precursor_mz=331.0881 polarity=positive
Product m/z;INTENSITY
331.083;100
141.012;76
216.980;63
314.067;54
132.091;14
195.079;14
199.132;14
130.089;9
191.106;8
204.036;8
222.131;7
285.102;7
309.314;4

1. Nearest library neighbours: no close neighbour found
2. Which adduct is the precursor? [M+H]+
3. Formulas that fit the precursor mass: C14H19ClN2O3S (+1.0 ppm), C12H21ClFO5P (+2.7 ppm), C12H15F5N2OS (-5.2 ppm); 84 CHNOPSFCl formulas within 10 ppm
4. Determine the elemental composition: C14H19ClN2O3S
5. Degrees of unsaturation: 6
6. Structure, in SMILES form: O=C(c1cc(S(C)(=O)=O)ccc1Cl)N1CC(C)NC(C)C1
7. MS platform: Bruker timsTOF Pro 2
8. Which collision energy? stepped 20/40/60 eV
9. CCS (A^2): 197.6
